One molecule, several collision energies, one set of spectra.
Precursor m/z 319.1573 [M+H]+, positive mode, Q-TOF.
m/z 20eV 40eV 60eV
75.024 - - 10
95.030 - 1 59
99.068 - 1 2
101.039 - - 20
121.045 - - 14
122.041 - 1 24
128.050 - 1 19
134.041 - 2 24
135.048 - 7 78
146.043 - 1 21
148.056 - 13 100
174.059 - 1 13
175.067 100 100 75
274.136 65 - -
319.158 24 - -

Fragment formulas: 274.136 C15H17FN3O+; 175.067 C10H8FN2+; 174.059 C10H7FN2+; 95.030 C6H4F+
MolecularFormula: C16H19FN4O2
Output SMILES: C(c1ccn(-c2ccc(F)cc2)n1)N1CCOC(C)C1C(N)=O
Substance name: (2R,3S)-4-{[1-(4-fluorophenyl)-1H-pyrazol-3-yl]methyl}-2-methylmorpholine-3-carboxamide
